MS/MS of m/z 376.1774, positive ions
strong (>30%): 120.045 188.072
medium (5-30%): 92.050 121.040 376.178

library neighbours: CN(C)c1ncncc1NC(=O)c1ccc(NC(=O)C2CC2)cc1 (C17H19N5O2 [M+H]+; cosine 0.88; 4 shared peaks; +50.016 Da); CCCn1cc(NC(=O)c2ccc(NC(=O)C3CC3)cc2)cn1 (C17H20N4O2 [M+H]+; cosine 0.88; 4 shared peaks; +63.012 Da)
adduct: [M+H]+
formula: C21H21N5O2
fragments: 188.072 C11H10NO2+, 120.045 C7H6NO+, 92.050 C6H6N+
smiles: CCc1n[nH]c(-c2ccccc2NC(=O)c2ccc(NC(=O)C3CC3)cc2)n1
instrument: Bruker timsTOF Pro 2
collision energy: stepped 20/40/60 eV
ccs: 198.2
